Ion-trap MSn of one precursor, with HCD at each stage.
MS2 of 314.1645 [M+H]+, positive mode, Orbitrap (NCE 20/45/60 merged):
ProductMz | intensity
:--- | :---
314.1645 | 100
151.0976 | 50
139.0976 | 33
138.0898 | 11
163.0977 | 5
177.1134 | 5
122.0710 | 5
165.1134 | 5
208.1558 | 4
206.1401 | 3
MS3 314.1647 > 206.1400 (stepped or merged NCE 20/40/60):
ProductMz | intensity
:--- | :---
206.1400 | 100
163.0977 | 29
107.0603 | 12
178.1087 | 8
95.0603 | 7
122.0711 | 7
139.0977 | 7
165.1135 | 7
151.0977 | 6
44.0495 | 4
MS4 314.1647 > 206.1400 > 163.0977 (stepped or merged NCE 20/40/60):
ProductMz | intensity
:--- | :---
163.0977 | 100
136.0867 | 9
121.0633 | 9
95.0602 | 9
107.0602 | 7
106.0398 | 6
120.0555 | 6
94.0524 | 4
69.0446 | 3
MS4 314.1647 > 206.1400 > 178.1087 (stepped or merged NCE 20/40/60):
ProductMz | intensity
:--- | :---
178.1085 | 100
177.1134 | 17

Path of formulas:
C13H24N5O2S+ -(C3H8O2S)-> C10H16N5+ -(C2H5N)-> C8H11N4+
C13H24N5O2S+ -(C3H8O2S)-> C10H16N5+ -(C2H4)-> C8H12N5+
- Formula: C13H23N5O2S
- SMILES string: CCCS(=O)(=O)N1CCN(c2cc(N(C)C)cnn2)CC1
